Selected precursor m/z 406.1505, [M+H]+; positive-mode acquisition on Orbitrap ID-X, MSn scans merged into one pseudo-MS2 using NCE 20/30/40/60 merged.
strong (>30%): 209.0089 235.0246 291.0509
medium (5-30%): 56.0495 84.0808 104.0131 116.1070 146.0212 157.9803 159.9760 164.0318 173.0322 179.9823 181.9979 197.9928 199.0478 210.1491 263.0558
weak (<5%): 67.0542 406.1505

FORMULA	C18H23ClF3N3O2
SMILES	COC1CCCN(C(=O)C2CCN(c3ncc(C(F)(F)F)cc3Cl)CC2)C1
